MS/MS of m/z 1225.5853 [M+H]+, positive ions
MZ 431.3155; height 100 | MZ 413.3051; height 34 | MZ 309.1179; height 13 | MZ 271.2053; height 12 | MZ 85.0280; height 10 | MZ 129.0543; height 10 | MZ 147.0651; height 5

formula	C57H92O28
rdbe	12
np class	Terpenoids; Steroids
groups	alcohol; glycoside; steroid-type tetracycle
smiles	CC1OC(OC2C(CO)OC(OC3CCC4(C)C(=CCC5C4CCC4(C)C5CC5OC6(CCC(C)(COC7OC(CO)C(O)C(O)C7O)O6)C(C)C54)C3)C(OC3OC(CO)C(O)C(OC4OC(CO)C(O)C(O)C4O)C3O)C2O)C(O)C(O)C1O
main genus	Avena
instrument	Orbitrap ID-X
collision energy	NCE 20
